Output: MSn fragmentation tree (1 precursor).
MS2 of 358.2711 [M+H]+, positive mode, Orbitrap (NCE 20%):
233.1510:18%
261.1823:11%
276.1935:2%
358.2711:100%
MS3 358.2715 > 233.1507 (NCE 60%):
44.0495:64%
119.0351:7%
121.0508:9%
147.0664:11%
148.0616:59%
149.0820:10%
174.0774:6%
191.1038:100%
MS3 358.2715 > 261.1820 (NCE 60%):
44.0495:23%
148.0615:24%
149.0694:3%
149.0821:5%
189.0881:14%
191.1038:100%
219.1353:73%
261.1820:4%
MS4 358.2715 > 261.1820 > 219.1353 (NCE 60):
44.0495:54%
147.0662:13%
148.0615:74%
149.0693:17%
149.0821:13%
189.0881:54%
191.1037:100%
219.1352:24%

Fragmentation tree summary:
C19H32N7+ -(C8H15N)-> C11H17N6+
C19H32N7+ -(C6H11N)-> C13H21N6+ -(C3H6)-> C10H15N6+
Give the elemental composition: C19H31N7. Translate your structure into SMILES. n1cc2c(NC(C)C)nc(N3CCN(C4CCCCC4)CC3)nc2n1C. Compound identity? 6-(4-CYCLOHEXYLPIPERAZIN-1-YL)-1-METHYL-N-(PROPAN-2-YL)-1H-PYRAZOLO[3,4-D]PYRIMIDIN-4-AMINE.
